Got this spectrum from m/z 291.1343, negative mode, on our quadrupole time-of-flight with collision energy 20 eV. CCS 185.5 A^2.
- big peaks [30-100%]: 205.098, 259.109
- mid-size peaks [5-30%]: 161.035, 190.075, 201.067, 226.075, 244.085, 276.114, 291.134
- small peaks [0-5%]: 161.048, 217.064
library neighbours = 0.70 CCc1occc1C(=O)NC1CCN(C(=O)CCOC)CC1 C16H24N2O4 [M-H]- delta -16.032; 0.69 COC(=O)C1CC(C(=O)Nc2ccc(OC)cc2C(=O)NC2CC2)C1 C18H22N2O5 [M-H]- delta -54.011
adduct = [M-H]-
candidate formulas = C15H20N2O4 (-2.5 ppm), C15H23ClF2O (+3.5 ppm), C14H25ClO4 (-8.8 ppm); 25 CHNOPSFCl formulas within 10 ppm
formula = C15H20N2O4
smiles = COCCC(=O)Nc1ccc(OC)cc1C(=O)NC1CC1
